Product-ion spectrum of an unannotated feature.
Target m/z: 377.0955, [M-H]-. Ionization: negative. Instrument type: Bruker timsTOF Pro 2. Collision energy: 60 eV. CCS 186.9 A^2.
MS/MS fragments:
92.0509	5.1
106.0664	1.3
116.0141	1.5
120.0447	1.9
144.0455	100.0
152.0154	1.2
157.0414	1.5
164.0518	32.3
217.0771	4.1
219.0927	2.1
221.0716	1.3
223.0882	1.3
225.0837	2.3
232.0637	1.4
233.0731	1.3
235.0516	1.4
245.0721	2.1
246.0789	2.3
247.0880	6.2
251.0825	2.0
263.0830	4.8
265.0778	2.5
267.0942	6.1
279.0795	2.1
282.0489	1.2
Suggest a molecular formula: C18H19FN2O4S. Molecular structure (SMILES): CCOCc1ccccc1NS(=O)(=O)c1cc2c(cc1F)NC(=O)CC2.
